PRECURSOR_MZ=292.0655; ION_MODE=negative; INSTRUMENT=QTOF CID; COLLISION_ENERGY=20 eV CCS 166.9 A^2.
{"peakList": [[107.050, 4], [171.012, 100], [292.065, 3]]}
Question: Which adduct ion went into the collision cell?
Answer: [M-H]-
Question: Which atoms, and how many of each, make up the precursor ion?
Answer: C14H14NO4S-
Question: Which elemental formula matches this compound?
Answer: C14H15NO4S
Question: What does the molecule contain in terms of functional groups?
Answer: phenol, methoxy, aniline nitrogen, sulfonamide, benzene ring
Question: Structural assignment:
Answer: COc1ccc(S(=O)(=O)Nc2ccc(C)cc2O)cc1
